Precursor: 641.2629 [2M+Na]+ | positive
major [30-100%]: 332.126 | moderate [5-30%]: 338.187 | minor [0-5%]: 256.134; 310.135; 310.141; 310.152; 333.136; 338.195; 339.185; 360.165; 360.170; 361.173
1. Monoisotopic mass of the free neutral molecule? 309.1365
2. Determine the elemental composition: C19H19NO3
3. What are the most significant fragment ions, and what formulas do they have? 332.126 C19H19NNaO3+
4. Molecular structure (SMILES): O=C(NC(C(=O)O)c1ccccc1)C1CCc2ccccc2C1
5. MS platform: Bruker timsTOF Pro 2
6. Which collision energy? 20 eV
7. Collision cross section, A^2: 244.0
